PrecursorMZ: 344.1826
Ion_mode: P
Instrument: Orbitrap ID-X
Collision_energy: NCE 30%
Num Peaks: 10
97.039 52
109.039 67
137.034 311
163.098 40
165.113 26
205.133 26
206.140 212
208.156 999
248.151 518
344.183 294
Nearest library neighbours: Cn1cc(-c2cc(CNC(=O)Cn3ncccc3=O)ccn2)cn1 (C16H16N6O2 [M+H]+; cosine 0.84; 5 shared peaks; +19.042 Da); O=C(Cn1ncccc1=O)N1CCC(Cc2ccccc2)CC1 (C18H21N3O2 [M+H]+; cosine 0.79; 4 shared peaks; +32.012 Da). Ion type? [M+H]+. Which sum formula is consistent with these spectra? C16H21N7O2. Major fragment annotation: 248.151 C12H18N5O+, 208.156 C10H18N5+, 206.140 C10H16N5+, 137.034 C6H5N2O2+, 109.039 C5H5N2O+. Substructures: amide; piperazine; pyrimidine. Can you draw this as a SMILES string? c1cc(N2CCN(C(=O)COc3ncccn3)CC2)nnc1N(C)C.
